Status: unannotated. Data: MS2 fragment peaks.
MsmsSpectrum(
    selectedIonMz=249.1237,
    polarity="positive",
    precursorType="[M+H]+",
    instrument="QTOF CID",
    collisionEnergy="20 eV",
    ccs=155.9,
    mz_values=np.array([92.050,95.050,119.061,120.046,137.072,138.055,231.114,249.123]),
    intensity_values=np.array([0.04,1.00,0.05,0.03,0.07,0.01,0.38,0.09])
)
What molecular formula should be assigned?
C13H16N2O3
Structure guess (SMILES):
Cc1cccc(C(=O)NC2CCCC2C(=O)O)n1
